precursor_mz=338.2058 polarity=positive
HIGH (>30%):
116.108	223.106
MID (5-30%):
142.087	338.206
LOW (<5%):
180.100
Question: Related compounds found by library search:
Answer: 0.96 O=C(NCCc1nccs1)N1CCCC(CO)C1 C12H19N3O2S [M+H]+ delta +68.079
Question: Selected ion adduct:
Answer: [M+H]+
Question: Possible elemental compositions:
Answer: C11H28N7O3P (-1.8 ppm), C15H26F3N3O2 (+2.4 ppm), C12H27N5O6 (+7.1 ppm), C18H23N7 (-8.8 ppm); 26 CHNOPSFCl formulas within 10 ppm
Question: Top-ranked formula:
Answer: C15H26F3N3O2
Question: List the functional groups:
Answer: alcohol; tertiary amine; urea; piperidine; trifluoromethyl
Question: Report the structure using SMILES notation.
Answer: O=C(NCC1CCN(CC(F)(F)F)CC1)N1CCC(CO)CC1
Question: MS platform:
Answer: Bruker timsTOF Pro 2
Question: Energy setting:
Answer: 20 eV
Question: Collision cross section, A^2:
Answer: 175.3
